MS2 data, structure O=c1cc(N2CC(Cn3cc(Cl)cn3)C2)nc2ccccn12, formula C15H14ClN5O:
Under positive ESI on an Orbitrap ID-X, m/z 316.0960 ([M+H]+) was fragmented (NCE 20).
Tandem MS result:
m/z,relative abundance [%]
155.0369,2
174.0662,11
214.0974,40
316.0958,100
